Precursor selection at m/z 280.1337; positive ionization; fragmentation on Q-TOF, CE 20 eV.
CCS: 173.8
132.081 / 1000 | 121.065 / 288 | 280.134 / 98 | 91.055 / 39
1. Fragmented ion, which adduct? [M+H-NH3]+
2. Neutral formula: C18H20N2O2
3. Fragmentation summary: 132.081 C9H10N+, 121.065 C8H9O+, 91.055 C7H7+
4. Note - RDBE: 10
5. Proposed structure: c1cccc(CC(=O)NC2Cc3ccccc3C2N)c1OC
6. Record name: N-[(1R,2R)-1-amino-2,3-dihydro-1H-inden-2-yl]-2-(2-methoxyphenyl)acetamide
